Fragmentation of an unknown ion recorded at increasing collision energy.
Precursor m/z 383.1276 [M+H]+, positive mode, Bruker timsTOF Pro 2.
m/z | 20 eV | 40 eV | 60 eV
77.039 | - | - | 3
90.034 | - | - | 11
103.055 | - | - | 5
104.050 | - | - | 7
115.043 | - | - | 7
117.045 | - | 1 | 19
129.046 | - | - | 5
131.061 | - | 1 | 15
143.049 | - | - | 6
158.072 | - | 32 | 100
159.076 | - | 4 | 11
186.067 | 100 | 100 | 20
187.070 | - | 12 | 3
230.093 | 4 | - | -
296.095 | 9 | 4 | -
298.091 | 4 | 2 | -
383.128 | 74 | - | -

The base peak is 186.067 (C10H8N3O+) when the collision energy is low and 158.072 (C9H8N3+) when it is high.
Give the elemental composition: C20H19ClN4O2. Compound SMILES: Cn1cnc(-c2ccc(C(=O)N3CCOC(c4ccccc4Cl)C3)cc2)n1.
